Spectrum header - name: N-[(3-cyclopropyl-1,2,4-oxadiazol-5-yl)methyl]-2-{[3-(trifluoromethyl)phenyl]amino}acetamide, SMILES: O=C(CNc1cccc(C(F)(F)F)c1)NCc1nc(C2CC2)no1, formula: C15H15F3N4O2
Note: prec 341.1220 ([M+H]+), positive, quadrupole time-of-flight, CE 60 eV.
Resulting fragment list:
-----
174.053;999 [C8H7F3N+]
154.047;109
145.026;304 [C7H4F3+]
134.040;32 [C8H5FN+]
127.036;370 [C7H5F2+]
126.027;25
105.059;42
95.029;24
-----
